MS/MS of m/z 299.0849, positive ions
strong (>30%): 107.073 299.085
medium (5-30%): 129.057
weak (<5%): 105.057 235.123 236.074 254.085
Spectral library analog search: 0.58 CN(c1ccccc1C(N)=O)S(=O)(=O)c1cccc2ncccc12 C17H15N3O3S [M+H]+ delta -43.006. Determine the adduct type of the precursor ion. [M+H]+. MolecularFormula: C16H14N2O2S. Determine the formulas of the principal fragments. 129.057 C9H7N+; 107.073 C7H9N+. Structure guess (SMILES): Cc1ccccc1NS(=O)(=O)c1cccc2ncccc12. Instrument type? Orbitrap ID-X. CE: NCE 20%.
